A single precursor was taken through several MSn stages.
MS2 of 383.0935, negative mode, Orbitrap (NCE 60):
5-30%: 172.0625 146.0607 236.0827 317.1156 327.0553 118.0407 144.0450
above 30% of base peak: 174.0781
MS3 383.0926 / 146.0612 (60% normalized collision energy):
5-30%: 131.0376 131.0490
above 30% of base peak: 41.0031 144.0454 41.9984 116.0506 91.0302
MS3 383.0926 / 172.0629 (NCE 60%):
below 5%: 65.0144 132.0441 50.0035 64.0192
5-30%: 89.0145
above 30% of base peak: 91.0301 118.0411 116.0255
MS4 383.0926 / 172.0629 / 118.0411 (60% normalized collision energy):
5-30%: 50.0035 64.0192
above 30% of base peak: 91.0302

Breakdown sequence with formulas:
C17H15N6O3S-, minus C8H7N5O2S gives C9H8NO-
C17H15N6O3S-, minus C9H9NO3S gives C8H6N5-, minus C2H2N2 gives C6H4N3-
Which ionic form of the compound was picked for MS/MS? [M-H]-. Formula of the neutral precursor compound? C17H16N6O3S. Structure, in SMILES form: Cn1cnnc1-c1cncc(NS(=O)(=O)c2ccc3c(c2)CCC(=O)N3)c1.
